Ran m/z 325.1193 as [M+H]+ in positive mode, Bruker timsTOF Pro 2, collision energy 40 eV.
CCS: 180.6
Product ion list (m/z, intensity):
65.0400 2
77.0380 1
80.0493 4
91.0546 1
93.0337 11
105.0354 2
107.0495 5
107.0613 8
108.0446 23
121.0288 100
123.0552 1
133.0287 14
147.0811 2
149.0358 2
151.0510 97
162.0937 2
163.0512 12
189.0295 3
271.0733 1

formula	C18H16N2O4
smiles	O=C(Nc1ccc2oc(=O)[nH]c2c1)c1ccccc1OC1CCC1
